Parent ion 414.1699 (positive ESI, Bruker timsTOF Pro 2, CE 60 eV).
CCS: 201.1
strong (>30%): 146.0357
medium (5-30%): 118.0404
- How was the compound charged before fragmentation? [M+H]+
- What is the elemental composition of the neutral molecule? C21H24ClN5O2
- Present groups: amide; tertiary amine; benzene ring; morpholine; pyrazole; pyrimidine; aryl chloride
- SMILES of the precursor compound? CC1(C)CN(C(CNC(=O)c2cnn3cccnc23)c2ccc(Cl)cc2)CCO1
- Common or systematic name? N-[2-(4-chlorophenyl)-2-(2,2-dimethylmorpholin-4-yl)ethyl]pyrazolo[1,5-a]pyrimidine-3-carboxamide
